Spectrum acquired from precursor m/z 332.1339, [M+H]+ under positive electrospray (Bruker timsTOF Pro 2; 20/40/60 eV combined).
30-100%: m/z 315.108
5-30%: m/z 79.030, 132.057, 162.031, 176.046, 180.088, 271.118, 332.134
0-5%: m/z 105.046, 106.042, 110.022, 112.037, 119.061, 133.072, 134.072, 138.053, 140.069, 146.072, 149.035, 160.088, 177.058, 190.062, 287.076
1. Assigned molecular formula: C13H16F3N5O2
2. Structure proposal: NC(=O)c1nccnc1C(=O)N1CCCN(CC(F)(F)F)CC1
